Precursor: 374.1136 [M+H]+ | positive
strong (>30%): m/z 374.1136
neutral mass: 373.1063
candidate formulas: C21H15N3O4 (+0.2 ppm), C14H29ClNO2PS2 (-0.7 ppm), C10H21Cl2F4N5O (+1.1 ppm), C14H12F5N7 (-3.0 ppm), C10H18ClF2N7O4 (-3.7 ppm); 62 CHNOPSFCl formulas within 5 ppm
formula: C21H15N3O4
instrument: Orbitrap ID-X
collision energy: NCE 20%
